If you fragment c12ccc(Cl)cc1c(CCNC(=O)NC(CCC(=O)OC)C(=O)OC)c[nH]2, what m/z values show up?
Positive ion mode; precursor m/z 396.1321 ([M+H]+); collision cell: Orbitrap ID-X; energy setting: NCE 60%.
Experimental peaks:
>30%: m/z 84.0441 [C4H6NO+]
5-30%: m/z 178.0419 [C10H9ClN+],144.0654 [C6H10NO3+],143.0728 [C10H9N+],116.0704 [C5H10NO2+],56.0492 [C3H6N+]
<5%: m/z 173.0711,144.0765,99.0438 [C5H7O2+],98.0598 [C5H8NO+]
